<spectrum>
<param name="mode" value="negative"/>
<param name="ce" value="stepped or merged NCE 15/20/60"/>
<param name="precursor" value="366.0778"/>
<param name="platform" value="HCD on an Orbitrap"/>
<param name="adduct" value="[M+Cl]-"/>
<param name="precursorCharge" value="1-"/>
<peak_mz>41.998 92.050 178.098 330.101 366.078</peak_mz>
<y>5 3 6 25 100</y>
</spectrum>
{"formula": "C17H18ClN3O2", "smiles": "Cc1ccc(C(=O)NCCNC(=O)Cc2ccc(Cl)cc2)cn1", "name": "N-(2-{[(4-chlorophenyl)acetyl]amino}ethyl)-6-methylnicotinamide"}
